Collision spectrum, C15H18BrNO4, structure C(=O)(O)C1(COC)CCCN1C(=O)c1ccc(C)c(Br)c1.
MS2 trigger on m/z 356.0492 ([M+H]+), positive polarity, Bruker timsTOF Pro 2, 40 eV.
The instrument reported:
small (up to 5%) at m/z 82.0653 [C5H8N+]; 90.0466 [C7H6+].
medium (5 to 30%) at m/z 168.9651 [C7H6Br+]; 324.0235 [C14H15BrNO3+]; 114.0917 [C6H12NO+].
large (over 30%) at m/z 196.9602 [C8H6BrO+].
